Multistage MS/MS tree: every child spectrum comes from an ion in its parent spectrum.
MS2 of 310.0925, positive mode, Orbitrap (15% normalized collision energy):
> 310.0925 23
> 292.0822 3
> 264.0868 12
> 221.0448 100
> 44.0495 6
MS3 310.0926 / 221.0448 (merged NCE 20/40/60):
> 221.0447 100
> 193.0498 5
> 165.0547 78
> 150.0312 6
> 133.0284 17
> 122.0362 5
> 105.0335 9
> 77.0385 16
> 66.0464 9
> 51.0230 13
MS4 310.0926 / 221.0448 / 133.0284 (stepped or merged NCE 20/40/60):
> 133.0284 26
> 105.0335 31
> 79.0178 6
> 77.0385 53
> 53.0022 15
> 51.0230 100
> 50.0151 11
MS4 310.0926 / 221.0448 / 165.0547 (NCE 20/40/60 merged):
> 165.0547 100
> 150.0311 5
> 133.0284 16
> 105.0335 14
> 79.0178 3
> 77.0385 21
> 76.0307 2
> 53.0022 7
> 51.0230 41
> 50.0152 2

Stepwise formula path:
C14H16NO7+, minus C3H7NO2 gives C11H9O5+, minus C2O2 gives C9H9O3+
So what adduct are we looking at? [M+H]+
What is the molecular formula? C14H15NO7
Structure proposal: COc1c(O)c(C)cc2oc(NC(C)C(=O)O)c(O)c(=O)c12
